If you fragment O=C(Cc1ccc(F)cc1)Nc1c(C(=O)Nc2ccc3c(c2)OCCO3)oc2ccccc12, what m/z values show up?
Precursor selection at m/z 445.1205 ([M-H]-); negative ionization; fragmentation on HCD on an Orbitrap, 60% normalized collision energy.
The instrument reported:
Strong (above 30% of base peak) at m/z 132.0447 [C8H6NO-].
Medium (5-30%) at m/z 135.0243 / 210.0550 / 238.0496 [C14H8NO3-] / 239.0450 / 281.0556 [C15H9N2O4-].
Weak (below 5%) at m/z 122.0241 [C6H4NO2-] / 309.0869 [C17H13N2O4-].
